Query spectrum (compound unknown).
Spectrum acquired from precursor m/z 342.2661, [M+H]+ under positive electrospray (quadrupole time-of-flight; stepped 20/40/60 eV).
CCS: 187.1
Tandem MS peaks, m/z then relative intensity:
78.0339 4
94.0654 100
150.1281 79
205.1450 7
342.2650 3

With [M+H]+ as the ion type, we get M = 342.2661 - 1.0073 = 341.2588.
Note: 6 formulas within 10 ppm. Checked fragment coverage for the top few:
C20H31N5 +2.6 ppm, 100%
C19H36ClN3 -2.8 ppm, 98%
C19H35NO4 +6.5 ppm, 98%
C17H35N5S -7.3 ppm, 96%
Coverage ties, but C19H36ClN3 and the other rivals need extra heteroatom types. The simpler C20H31N5 is right (+2.6 ppm; RDBE 8).
Key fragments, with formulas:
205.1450 C11H17N4+, loss of C9H15N
150.1281 C10H16N+, loss of C10H16N4
94.0654 C6H8N+, loss of C14H24N4
78.0339 C5H4N+, loss of C15H28N4
Explained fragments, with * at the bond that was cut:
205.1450 *CN1CCCC(c2nnc3n2CCC3)C1
150.1281 *Cc1cccn1CCC(C)C
So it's CC(C)CCn1cccc1CN1CCCC(c2nnc3n2CCC3)C1, which fits C20H31N5.
